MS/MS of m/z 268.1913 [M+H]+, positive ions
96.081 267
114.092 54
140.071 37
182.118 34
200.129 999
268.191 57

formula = C15H25NO3
fragments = 200.129 C10H18NO3+, 182.118 C10H16NO2+, 140.071 C7H10NO2+, 114.092 C6H12NO+, 96.081 C6H10N+
groups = amide; alcohol
smiles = CCC(OC1CCCC1)C(=O)N1CC(O)(C2CC2)C1
name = 2-(cyclopentyloxy)-1-(3-cyclopropyl-3-hydroxyazetidin-1-yl)butan-1-one
instrument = Bruker timsTOF Pro 2
collision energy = 20 eV
ccs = 165.1
